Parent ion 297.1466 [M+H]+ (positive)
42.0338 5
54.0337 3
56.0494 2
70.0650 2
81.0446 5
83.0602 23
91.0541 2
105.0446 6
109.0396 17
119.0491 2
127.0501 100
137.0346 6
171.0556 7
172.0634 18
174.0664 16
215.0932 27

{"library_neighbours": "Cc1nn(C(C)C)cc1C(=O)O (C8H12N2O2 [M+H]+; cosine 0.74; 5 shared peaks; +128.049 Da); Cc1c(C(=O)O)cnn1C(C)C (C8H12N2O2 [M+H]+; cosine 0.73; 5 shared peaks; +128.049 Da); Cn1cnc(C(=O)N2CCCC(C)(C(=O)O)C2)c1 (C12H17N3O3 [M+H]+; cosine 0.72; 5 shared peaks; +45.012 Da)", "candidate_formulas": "C14H29ClS2 (-2.0 ppm), C15H16N6O (+2.6 ppm), C7H17F5N6O (+3.1 ppm), C14H21ClN4O (-3.6 ppm), C15H24N2S2 (+4.2 ppm); 15 CHNOPSFCl formulas within 5 ppm", "formula": "C15H16N6O", "precursor_ion": "C15H17N6O+", "smiles": "Cc1cc(C)n(-c2ccc(NC(=O)c3cn(C)cn3)cn2)n1", "instrument": "Orbitrap ID-X", "collision_energy": "NCE 60%"}
